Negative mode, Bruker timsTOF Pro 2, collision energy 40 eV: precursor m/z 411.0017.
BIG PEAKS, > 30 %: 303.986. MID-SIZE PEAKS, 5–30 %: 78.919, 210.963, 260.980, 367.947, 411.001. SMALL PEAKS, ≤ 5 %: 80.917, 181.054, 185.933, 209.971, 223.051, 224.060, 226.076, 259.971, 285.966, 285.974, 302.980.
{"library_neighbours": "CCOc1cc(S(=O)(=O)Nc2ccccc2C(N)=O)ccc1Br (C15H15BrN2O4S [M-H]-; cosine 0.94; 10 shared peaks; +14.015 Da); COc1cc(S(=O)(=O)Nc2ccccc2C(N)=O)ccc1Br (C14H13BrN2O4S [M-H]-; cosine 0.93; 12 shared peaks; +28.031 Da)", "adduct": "[M-H]-", "formula": "C16H17BrN2O4S", "fragments": "367.947 C13H9BrN2O4S-; 78.919 Br-", "diagnostic_ions": "78.919 = bromide", "rdbe": "9", "smiles": "CCCOc1cc(S(=O)(=O)Nc2ccccc2C(N)=O)ccc1Br"}
